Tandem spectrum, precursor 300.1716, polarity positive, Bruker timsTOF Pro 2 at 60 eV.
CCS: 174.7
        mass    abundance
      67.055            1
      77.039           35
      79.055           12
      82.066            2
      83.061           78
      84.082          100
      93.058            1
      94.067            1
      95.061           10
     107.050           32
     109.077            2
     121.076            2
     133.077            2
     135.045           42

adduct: [M+H]+
neutral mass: 299.1634
precursor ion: C17H22N3O2+
fragments: 135.045 C8H7O2+; 84.082 C5H10N+; 83.061 C4H7N2+
formula: C17H21N3O2
rdbe: 9
groups: amide; phenol; benzene ring; piperidine; pyrazole
smiles: Cc1ccc(O)c(C(=O)N2CCCCC2c2ccnn2C)c1
